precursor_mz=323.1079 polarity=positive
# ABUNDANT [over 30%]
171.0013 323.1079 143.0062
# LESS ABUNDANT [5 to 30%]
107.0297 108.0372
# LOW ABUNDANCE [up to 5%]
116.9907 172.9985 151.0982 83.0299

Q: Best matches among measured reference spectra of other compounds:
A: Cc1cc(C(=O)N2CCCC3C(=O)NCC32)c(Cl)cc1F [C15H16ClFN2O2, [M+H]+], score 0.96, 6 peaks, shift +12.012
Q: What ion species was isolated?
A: [M+H]+
Q: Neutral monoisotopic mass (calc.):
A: 322.0997
Q: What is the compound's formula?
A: C15H16ClFN4O
Q: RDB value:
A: 9
Q: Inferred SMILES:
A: Cc1nc(C2CCN(C(=O)c3ccc(C)c(Cl)c3F)C2)n[nH]1
Q: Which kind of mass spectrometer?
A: Bruker timsTOF Pro 2
Q: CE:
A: stepped 20/40/60 eV
Q: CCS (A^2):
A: 173.1
